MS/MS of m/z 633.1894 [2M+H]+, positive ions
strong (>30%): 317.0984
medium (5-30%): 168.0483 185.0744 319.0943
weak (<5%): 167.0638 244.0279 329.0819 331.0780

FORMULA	C13H20N2O3S2
SMILES	CC(C)Cc1nc(C(=O)NC2(C)CCS(=O)(=O)C2)cs1
NAME	N-(3-methyl-1,1-dioxo-1lambda6-thiolan-3-yl)-2-(2-methylpropyl)-1,3-thiazole-4-carboxamide
INSTRUMENT	Bruker timsTOF Pro 2
COLLISION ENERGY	20/40/60 eV combined
CCS	233.3
